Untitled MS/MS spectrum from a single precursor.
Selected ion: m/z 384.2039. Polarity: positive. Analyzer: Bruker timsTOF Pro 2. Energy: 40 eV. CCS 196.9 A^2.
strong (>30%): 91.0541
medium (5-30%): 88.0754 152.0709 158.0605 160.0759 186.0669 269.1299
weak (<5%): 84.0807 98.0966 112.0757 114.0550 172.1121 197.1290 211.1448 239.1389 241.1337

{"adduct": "[M+H]+", "neutral_mass": "383.1957", "precursor_ion": "C20H26N5O3+", "fragments": "186.0669 C10H8N3O+; 152.0709 C8H10NO2+; 114.0550 C5H8NO2+; 91.0541 C7H7+; 88.0754 C4H10NO+", "diagnostic_ions": "91.0541 = benzyl/tropylium; 84.0807 = tetrahydropyridinium (piperidine type)", "formula": "C20H25N5O3", "rdbe": "11", "groups": "amide, benzene ring, piperidine, morpholine", "smiles": "O=C(c1cn(Cc2ccccc2)nn1)N1CCCC(C(=O)N2CCOCC2)C1"}
